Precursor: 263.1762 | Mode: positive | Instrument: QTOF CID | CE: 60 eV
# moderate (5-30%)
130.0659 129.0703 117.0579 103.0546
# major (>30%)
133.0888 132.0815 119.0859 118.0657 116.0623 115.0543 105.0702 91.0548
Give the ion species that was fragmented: [M+H]+
Best-fit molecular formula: C15H22N2O2
Structure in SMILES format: CNC(=O)N1CC(c2cc(C)ccc2C)OCC1C
